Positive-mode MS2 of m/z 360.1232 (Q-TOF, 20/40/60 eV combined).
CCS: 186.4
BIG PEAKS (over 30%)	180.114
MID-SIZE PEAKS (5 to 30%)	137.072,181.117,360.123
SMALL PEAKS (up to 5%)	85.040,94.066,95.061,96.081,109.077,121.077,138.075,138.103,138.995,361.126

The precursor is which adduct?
[M+H]+
Mass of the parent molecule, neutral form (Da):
359.1149
Provide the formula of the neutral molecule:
C17H18ClN5O2
Which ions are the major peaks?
137.072 C7H9N2O+; 96.081 C6H10N+; 95.061 C5H7N2+
Number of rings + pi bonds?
11
Please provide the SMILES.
Cc1nc(C2CCN(Cc3noc(-c4cccc(Cl)c4)n3)CC2)no1
